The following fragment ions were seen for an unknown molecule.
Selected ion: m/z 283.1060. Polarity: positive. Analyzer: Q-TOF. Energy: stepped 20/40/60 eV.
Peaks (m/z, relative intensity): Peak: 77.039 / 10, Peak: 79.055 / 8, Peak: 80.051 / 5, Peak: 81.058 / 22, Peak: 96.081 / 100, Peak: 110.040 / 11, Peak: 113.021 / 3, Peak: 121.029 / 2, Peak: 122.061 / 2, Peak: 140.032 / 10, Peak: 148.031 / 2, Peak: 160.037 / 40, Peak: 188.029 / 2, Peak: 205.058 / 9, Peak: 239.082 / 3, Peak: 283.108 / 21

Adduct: [M+H-NH3]+
Formula: C14H16F3N3O
Name: N-{1-aminospiro[2.3]hexan-5-yl}-2-[6-(trifluoromethyl)pyridin-2-yl]acetamide
Smiles: NC1CC12CC(NC(=O)Cc1cccc(C(F)(F)F)n1)C2
